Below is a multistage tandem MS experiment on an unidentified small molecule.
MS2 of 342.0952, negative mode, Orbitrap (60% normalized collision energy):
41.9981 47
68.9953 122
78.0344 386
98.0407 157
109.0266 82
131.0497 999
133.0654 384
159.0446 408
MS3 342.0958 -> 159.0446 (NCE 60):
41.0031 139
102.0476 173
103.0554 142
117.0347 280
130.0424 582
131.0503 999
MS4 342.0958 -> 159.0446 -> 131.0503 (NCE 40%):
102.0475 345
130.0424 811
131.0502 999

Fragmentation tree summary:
C16H15F3NO4- -(C6H8F3NO2)-> C10H7O2- -(CO)-> C9H7O-
Adduct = [M-H]-
Formula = C16H16F3NO4
Smiles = C1c2ccccc2OCC1C(=O)N1CCC(C(=O)O)(C(F)(F)F)C1
